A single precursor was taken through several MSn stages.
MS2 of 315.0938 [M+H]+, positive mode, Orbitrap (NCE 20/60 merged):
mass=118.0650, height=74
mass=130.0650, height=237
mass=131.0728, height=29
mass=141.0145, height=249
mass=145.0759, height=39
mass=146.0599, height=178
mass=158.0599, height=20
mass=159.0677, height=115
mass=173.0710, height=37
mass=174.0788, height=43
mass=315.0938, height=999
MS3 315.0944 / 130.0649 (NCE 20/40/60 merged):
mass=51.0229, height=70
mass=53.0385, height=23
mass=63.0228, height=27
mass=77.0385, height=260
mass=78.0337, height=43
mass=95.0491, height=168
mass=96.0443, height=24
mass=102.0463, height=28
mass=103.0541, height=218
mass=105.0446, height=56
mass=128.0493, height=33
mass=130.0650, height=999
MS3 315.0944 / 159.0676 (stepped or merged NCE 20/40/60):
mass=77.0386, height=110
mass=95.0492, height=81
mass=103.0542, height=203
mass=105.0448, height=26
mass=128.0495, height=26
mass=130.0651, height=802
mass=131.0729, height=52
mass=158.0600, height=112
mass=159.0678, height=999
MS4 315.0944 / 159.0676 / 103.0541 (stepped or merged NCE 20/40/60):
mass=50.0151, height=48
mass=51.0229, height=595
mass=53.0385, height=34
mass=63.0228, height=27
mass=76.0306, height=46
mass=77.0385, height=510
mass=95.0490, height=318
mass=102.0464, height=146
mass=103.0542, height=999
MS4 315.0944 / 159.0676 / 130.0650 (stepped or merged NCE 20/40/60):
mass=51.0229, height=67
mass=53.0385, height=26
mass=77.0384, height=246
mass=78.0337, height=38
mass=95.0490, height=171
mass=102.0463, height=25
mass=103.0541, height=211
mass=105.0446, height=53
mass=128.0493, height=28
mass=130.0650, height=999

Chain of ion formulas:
C17H13F2N2O2+, minus C8H5F2NO2 gives C9H8N+
C17H13F2N2O2+, minus C7H4F2NO gives C10H9NO+, minus CHO gives C9H8N+
FORMULA: C17H12F2N2O2
SMILES: O=C(NCc1ccnc(-c2ccco2)c1)c1c(F)cccc1F
